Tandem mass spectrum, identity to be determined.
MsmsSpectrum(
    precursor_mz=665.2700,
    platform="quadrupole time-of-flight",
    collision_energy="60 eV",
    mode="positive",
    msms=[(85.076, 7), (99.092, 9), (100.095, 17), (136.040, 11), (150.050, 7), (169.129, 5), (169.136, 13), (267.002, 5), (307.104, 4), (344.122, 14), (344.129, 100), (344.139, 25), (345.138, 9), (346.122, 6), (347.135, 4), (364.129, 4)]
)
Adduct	[2M+Na]+
Formula	C17H23NO3S
Smiles	c1ccccc1CC1CCN(C(=O)C2CCS(=O)(=O)CC2)C1
